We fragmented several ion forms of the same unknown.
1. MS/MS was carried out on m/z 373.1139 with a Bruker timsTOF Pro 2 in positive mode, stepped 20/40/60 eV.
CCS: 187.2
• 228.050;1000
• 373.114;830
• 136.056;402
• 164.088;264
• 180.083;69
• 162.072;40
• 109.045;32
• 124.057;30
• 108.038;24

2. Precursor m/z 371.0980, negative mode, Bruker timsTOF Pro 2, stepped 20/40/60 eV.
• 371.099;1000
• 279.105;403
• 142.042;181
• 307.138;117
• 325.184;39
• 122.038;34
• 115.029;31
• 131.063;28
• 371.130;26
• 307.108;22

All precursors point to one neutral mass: 372.1066 from 373.1139 as [M+H]+, 372.1053 from 371.0980 as [M-H]-.
FORMULA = C18H17FN4O2S
FRAGMENTS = from the [M+H]+ precursor, 228.050 C10H11FNO2S+, 164.088 C10H11FN+, 162.072 C10H9FN+, 136.056 C8H7FN+, 109.045 C7H6F+
SMILES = O=S1(=O)CCCN1c1ccc(CNc2ncnc3ccccc23)cc1F
